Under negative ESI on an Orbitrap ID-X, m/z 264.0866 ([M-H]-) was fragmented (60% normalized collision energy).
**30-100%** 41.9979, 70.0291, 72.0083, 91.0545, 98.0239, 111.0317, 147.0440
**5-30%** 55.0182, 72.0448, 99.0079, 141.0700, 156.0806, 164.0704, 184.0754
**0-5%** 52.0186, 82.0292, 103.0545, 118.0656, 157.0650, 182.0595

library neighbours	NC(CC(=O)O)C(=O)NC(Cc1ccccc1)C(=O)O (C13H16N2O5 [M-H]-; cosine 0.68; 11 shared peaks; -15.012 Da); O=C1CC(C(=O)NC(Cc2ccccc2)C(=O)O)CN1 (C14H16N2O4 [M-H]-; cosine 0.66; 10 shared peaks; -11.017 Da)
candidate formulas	C7H16N5O4P (-0.4 ppm), C8H15F4NO4 (+0.6 ppm), C8H16ClN5O3 (-1.1 ppm), C11H17F2NO2S (-3.5 ppm), C13H15NO5 (-4.3 ppm); 8 CHNOPSFCl formulas within 5 ppm
formula	C13H15NO5
fragments	147.0440 C9H7O2-, 111.0317 C5H5NO2-, 98.0239 C4H4NO2-, 72.0083 C2H2NO2-, 41.9979 CNO-
diagnostic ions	41.9979 = cyanate
class	Organic acids and derivatives > Carboxylic acids and derivatives > Amino acids, peptides, and analogues
groups	carboxylic acid, amide, benzene ring
name	Succinic acid L-phenylalanine
smiles	C(Cc1ccccc1)(NC(=O)CCC(=O)O)C(=O)O
